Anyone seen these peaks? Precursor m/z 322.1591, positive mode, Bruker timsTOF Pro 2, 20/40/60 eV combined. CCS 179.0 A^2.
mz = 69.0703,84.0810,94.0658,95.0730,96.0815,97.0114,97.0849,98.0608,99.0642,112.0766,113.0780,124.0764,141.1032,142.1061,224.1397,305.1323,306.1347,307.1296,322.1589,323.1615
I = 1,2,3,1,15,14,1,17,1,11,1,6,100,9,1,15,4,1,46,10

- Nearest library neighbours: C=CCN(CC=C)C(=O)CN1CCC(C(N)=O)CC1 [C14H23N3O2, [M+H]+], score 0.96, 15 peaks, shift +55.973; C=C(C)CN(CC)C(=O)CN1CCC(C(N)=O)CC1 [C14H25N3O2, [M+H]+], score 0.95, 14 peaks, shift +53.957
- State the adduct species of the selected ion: [M+H]+
- Elemental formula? C16H23N3O2S
- Note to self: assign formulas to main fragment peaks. 305.1323 C16H21N2O2S+; 141.1032 C7H13N2O+; 98.0608 C5H8NO+; 97.0114 C5H5S+; 96.0815 C6H10N+
- Anyone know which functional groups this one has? amide; tertiary amine; piperidine; thiophene
- Suggested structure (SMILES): NC(=O)C1CCN(CC(=O)N(Cc2ccsc2)C2CC2)CC1
